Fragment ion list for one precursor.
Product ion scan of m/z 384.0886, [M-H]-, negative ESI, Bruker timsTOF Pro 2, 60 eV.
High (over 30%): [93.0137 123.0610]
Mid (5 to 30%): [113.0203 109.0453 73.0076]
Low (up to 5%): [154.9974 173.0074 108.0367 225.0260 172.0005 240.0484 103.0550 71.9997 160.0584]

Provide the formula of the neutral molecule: C18H18F3NO3S
SMILES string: Cc1ccc(F)cc1S(=O)(=O)NC1(c2ccc(F)cc2F)CCOCC1
